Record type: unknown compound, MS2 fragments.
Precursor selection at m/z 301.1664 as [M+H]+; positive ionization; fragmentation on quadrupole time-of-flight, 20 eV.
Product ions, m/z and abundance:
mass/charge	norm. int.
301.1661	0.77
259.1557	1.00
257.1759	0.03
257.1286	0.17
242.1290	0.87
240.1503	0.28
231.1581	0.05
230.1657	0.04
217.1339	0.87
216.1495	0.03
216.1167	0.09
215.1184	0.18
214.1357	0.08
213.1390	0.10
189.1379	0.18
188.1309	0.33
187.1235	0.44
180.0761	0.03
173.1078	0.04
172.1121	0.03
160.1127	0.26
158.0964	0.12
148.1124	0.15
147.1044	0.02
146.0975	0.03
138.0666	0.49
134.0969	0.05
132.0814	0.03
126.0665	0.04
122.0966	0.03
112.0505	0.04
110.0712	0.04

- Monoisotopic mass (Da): 300.1586
- What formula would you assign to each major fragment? 259.1557 C14H19N4O+, 217.1339 C13H17N2O+, 215.1184 C13H15N2O+, 189.1379 C12H17N2+, 188.1309 C12H16N2+, 187.1235 C12H15N2+, 160.1127 C11H14N+, 138.0666 C6H8N3O+
- From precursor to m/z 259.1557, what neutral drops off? C2H2O
- Chemical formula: C16H20N4O2
- Annotated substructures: amide; aniline nitrogen; benzene ring; piperazine
- Inferred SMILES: Cc1ccc(C)c(N2CCN(C(=O)c3noc(C)n3)CC2)c1
- What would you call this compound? 1-(2,5-dimethylphenyl)-4-(5-methyl-1,2,4-oxadiazole-3-carbonyl)piperazine
